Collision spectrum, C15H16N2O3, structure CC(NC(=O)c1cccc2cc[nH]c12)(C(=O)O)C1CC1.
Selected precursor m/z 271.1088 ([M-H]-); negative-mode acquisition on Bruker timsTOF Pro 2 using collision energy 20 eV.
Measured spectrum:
strong (>30%): 227.119 271.109
medium (5-30%): 116.051 159.056
weak (<5%): 141.047 253.098
Collision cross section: 163.6
